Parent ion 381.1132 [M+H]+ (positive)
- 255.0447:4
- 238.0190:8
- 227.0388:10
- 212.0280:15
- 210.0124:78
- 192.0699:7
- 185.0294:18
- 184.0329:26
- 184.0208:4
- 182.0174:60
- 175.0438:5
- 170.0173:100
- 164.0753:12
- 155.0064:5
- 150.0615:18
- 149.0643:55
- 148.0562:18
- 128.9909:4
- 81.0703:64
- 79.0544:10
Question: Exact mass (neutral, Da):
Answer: 380.1051
Question: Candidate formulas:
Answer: C18H16N6O2S (+1.0 ppm), C17H18ClFN4O3 (+2.0 ppm), C14H28Cl2FO4P (-7.1 ppm); 164 CHNOPSFCl formulas within 10 ppm
Question: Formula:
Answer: C17H18ClFN4O3
Question: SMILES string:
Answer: Cc1c(C(=O)NC2CCC(C(=O)O)CC2)nnn1-c1ccc(F)c(Cl)c1
Question: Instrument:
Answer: Bruker timsTOF Pro 2
Question: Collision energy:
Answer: 40 eV
Question: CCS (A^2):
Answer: 197.8
